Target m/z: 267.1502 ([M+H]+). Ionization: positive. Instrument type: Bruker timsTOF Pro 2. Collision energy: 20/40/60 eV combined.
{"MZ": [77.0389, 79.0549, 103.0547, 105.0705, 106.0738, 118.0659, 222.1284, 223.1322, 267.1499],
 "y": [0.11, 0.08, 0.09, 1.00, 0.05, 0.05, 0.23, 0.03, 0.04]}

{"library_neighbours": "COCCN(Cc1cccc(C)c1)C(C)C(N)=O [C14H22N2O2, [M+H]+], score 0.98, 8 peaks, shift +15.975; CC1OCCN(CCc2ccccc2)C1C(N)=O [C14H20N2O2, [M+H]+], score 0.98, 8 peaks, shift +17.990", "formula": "C17H18N2O", "neutral_losses": "CH3NO (formamide (or NH3 + CO)) to 222.1284", "diagnostic_ions": "77.0389 = phenyl", "smiles": "Cc1ccccc1CN1c2ccccc2CC1C(N)=O"}
